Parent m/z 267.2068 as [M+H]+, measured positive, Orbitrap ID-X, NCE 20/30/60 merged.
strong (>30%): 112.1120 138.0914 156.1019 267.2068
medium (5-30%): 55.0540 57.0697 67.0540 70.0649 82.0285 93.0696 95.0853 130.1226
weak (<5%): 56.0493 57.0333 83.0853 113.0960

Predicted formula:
C15H26N2O2
Annotated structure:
CC1(C)CN(C(=O)NCC2=CCCCC2)CCC1O
